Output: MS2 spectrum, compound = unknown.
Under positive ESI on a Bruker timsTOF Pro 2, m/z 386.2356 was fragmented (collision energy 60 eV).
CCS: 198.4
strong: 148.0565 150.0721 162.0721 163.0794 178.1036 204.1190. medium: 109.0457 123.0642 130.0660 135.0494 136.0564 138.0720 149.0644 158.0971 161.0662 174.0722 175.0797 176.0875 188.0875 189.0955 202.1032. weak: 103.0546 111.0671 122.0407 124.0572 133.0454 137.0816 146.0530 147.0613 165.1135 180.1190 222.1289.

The [M+H]+ assignment implies a neutral mass of 386.2356 - 1.0073 = 385.2283 Da.
Elemental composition C21H28FN5O (+1.4 ppm, RDBE 10), picked from 41 formulas within 10 ppm.
Interpreting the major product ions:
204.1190 C13H15FN+, loss of C8H14N4O
178.1036 C11H13FN+, loss of C10H16N4O
163.0794 C10H10FN+, loss of C11H19N4O
162.0721 C10H9FN+, loss of C11H20N4O
150.0721 C9H9FN+, loss of C12H20N4O
149.0644 C9H8FN+, loss of C12H21N4O
148.0565 C9H7FN+, loss of C12H22N4O
Substructures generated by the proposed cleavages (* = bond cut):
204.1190 *C1CCN(c2ccc(F)cc2C(*)C)CC1
178.1036 *c1cc(F)ccc1N1CCC(*)CC1
It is 1-{2-[1-({6-[(cyclopropylmethyl)amino]pyrimidin-4-yl}amino)ethyl]-4-fluorophenyl}piperidin-4-ol, C21H28FN5O; SMILES string CC(Nc1cc(NCC2CC2)ncn1)c1cc(F)ccc1N1CCC(O)CC1.
Note: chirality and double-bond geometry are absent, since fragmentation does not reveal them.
